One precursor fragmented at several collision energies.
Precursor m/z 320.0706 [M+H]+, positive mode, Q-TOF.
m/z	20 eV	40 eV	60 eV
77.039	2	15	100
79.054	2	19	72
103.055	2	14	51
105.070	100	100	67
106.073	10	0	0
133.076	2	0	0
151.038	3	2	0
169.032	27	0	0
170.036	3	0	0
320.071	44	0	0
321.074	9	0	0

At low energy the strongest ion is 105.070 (C8H9+), but at high energy 77.039 (C6H5+) outgrows it.
Major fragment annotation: 169.032 C8H9O2S+; 105.070 C8H9+; 103.055 C8H7+; 77.039 C6H5+. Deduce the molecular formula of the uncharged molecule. C14H13N3O4S. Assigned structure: Cc1ccc(C)c(S(=O)(=O)Nc2nnc(-c3ccco3)o2)c1. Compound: N-[5-(furan-2-yl)-1,3,4-oxadiazol-2-yl]-2,5-dimethylbenzene-1-sulfonamide.
